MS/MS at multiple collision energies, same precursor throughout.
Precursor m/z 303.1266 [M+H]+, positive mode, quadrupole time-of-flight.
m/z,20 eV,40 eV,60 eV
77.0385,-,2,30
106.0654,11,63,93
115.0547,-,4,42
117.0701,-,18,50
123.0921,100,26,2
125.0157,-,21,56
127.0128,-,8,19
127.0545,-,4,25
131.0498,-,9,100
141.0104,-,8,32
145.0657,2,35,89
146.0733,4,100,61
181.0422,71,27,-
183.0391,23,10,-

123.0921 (C7H11N2+) rules the low-energy spectrum, and 131.0498 (C9H7O+) rules the high-energy one.
Propose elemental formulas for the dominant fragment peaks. 181.0422 C10H10ClO+, 145.0657 C10H9O+, 141.0104 C7H6ClO+, 131.0498 C9H7O+, 127.0545 C10H7+, 125.0157 C7H6Cl+, 123.0921 C7H11N2+, 117.0701 C9H9+
Give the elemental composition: C17H19ClN2O
Q: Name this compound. 9-chloro-N-[(3-methylpyridin-2-yl)methyl]-2,3,4,5-tetrahydro-1-benzoxepin-5-amine
Annotated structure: Cc1cccnc1CNC1CCCOc2c(Cl)cccc21
